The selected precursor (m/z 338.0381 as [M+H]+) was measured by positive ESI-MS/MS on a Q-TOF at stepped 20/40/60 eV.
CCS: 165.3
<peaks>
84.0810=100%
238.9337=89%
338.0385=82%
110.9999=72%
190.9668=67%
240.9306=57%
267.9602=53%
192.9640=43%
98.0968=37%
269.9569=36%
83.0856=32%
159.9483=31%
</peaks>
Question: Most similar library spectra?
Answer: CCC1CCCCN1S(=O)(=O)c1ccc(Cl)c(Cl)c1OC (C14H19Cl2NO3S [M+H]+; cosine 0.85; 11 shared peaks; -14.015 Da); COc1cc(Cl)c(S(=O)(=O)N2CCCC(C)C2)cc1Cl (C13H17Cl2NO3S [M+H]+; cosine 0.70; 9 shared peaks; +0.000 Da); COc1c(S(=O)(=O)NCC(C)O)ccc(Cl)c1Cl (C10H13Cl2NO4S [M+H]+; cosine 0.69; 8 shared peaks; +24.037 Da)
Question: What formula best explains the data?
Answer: C13H17Cl2NO3S
Question: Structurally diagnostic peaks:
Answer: 84.0810 = tetrahydropyridinium (piperidine type)
Question: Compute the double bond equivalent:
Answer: 5
Question: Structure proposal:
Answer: COc1c(S(=O)(=O)N2CCCCC2C)ccc(Cl)c1Cl
